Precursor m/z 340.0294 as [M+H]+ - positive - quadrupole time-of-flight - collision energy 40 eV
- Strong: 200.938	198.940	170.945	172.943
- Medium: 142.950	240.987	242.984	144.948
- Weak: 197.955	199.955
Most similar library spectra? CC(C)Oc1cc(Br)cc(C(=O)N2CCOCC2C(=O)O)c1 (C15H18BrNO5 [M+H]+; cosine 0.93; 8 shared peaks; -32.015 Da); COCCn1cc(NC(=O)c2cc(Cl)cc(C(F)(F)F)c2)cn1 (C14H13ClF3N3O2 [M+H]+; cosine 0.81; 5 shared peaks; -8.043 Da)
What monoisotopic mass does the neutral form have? 339.0219
Top-ranked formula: C13H14BrN3O3
Parent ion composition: C13H15BrN3O3+
Which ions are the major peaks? 198.940 C7H4BrO2+, 170.945 C6H4BrO+, 142.950 C5H4Br+
Connectivity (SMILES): Cc1nonc1NC(=O)c1cc(Br)cc(OC(C)C)c1
